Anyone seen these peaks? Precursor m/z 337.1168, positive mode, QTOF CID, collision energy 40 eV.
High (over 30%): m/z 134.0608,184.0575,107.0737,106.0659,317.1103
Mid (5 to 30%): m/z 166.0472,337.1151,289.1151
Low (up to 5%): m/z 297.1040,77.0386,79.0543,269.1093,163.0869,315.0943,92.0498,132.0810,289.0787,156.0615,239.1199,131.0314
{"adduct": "[M+H]+", "formula": "C17H15F3N2O2", "name": "2-(6-methylpyridin-3-yl)-1-[6-(trifluoromethyl)-3,4-dihydro-2H-1,4-benzoxazin-4-yl]ethan-1-one", "smiles": "Cc1ccc(CC(=O)N2CCOc3ccc(C(F)(F)F)cc32)cn1"}
